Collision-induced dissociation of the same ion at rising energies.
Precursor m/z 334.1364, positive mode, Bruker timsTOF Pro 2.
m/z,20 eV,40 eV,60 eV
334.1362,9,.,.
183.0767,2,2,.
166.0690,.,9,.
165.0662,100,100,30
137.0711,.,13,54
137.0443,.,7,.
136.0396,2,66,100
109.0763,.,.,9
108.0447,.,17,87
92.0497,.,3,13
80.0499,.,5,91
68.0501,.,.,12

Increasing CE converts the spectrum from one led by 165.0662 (C8H9N2O2+) to one led by 136.0396 (C7H6NO2+).
adduct: [M+H]+
fragments: 165.0662 C8H9N2O2+, 137.0711 C7H9N2O+, 136.0396 C7H6NO2+, 108.0447 C6H6NO+, 68.0501 C4H6N+
formula: C17H17F2N3O2
smiles: Cc1nn(C)c(=O)c(C(=O)N2CCCc3cc(F)c(F)cc32)c1C
